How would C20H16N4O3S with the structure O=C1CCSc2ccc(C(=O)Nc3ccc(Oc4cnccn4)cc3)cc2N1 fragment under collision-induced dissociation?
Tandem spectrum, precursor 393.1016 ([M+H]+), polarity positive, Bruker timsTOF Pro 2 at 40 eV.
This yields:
BEGIN PEAKS
(93.0572 6) C6H7N+
(124.0215 11) C6H6NS+
(126.0379 21)
(131.0616 4) C8H7N2+
(138.0364 6) C7H8NS+
(151.0211 4) C8H7OS+
(152.0171 63) C7H6NOS+
(158.0709 10) C9H8N3+
(164.0178 7) C8H6NOS+
(178.0332 11) C9H8NOS+
(180.0486 4) C9H10NOS+
(186.0667 14) C10H8N3O+
(188.0171 4) C10H6NOS+
(206.0276 100) C10H8NO2S+
(208.0260 8)
(214.0617 14) C11H8N3O2+
(293.0866 4) C16H13N4S+
(321.0809 21) C17H13N4OS+
(339.0918 47) C17H15N4O2S+
(341.0863 3)
END PEAKS
CCS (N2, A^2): 185.1
